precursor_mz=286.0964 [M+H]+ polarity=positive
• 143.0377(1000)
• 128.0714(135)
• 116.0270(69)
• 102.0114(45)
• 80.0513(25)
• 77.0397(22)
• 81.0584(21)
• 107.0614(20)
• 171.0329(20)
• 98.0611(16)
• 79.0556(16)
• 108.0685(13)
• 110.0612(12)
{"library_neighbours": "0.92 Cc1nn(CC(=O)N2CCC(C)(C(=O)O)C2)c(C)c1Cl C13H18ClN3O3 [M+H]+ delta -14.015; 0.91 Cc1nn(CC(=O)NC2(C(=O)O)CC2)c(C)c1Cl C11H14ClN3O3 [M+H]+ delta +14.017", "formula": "C12H16ClN3O3", "fragments": "143.0377 C6H8ClN2+; 128.0714 C6H10NO2+", "smiles": "c1(C)nn(CC(=O)N2CCC(C(=O)O)C2)c(C)c1Cl", "instrument": "Bruker timsTOF Pro 2", "collision_energy": "40 eV", "ccs": "164.4"}
